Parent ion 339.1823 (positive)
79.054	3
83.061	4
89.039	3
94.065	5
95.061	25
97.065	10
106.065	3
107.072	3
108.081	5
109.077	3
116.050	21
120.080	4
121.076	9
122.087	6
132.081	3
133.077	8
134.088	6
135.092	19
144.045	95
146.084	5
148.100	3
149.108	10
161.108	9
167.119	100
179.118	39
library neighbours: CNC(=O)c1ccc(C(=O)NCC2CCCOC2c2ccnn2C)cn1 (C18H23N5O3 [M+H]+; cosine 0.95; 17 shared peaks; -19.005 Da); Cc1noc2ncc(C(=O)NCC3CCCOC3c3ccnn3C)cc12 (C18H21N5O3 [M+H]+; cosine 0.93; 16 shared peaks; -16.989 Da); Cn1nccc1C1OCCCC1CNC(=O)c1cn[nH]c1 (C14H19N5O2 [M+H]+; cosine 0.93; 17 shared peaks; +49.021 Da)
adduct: [M+H]+
candidate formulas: C10H24FN8O2P (+1.9 ppm), C19H22N4O2 (+2.2 ppm), C18H27ClN2O2 (-3.2 ppm), C11H27ClN8S (-5.2 ppm); 38 CHNOPSFCl formulas within 10 ppm
formula: C19H22N4O2
smiles: Cc1cc(C#N)ccc1C(=O)NCC1CCCOC1c1ccnn1C
instrument: Bruker timsTOF Pro 2
collision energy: 40 eV
ccs: 188.7
